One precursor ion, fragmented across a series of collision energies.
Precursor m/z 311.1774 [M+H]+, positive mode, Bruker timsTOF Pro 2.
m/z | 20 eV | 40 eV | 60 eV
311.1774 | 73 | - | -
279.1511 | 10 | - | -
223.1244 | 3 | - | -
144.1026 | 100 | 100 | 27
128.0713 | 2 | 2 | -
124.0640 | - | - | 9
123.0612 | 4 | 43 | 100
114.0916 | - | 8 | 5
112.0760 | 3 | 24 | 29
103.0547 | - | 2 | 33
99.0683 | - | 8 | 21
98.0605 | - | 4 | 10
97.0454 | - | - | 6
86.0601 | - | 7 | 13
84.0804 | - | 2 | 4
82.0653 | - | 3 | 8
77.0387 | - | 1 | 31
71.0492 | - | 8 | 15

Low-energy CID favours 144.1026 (C7H14NO2+), whereas high-energy CID favours 123.0612 (C8H8F+).
1. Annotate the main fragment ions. 279.1511 C15H20FN2O2+; 144.1026 C7H14NO2+; 123.0612 C8H8F+; 112.0760 C6H10NO+; 103.0547 C8H7+; 99.0683 C5H9NO+; 98.0605 C5H8NO+; 86.0601 C4H8NO+
2. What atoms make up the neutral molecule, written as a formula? C16H23FN2O3
3. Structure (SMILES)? COCC1COCCN1CC(=O)NCc1ccc(C)c(F)c1
